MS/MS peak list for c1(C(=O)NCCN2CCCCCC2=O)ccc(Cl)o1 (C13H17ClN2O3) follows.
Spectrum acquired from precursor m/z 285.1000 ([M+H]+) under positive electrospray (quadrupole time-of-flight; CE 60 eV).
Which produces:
{72.984, 13}  {84.081, 3}  {85.052, 4}  {96.081, 4}  {98.060, 10}  {100.980, 5}  {112.112, 10}  {128.974, 100}  {139.124, 6}  {140.108, 85}
Ion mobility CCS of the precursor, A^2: 163.9
